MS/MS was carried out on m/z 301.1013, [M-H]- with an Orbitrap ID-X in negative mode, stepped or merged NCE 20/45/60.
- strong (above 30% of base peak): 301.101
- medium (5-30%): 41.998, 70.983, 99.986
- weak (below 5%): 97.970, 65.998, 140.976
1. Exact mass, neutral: 302.1089
2. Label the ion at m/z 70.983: C2HNS-
3. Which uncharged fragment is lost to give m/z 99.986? C13H15NO
4. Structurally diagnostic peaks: 41.998 = cyanate
5. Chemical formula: C16H18N2O2S
6. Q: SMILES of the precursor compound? Cc1cccc(C2CCCN2C(=O)c2csc(=O)[nH]2)c1C
